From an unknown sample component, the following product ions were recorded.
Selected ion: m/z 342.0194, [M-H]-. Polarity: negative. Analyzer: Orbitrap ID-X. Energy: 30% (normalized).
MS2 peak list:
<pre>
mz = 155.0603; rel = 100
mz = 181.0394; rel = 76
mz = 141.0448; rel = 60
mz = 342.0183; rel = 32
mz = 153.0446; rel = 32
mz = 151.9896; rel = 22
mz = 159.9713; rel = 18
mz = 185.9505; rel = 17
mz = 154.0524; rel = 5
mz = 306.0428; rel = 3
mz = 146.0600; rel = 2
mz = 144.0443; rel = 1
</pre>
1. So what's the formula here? C17H11Cl2N3O
2. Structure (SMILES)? c1ccc(Cl)c(Cl)c1NC(=O)Cn1cc(C#N)c2ccccc21
